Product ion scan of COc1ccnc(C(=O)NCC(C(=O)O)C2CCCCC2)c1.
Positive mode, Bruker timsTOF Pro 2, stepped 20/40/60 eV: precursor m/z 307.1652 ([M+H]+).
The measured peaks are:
- 65.0390 | 26 (C5H5+),
- 67.0547 | 256 (C5H7+),
- 79.0549 | 27 (C6H7+),
- 81.0703 | 75 (C6H9+),
- 93.0216 | 76 (C5H3NO+),
- 108.0453 | 999 (C6H6NO+),
- 109.1020 | 346 (C8H13+),
- 136.0402 | 227 (C7H6NO2+),
- 137.0970 | 727 (C9H13O+),
- 165.0665 | 421 (C8H9N2O2+),
- 289.1549 | 419 (C16H21N2O3+),
- 307.1657 | 269 (C16H23N2O4+)
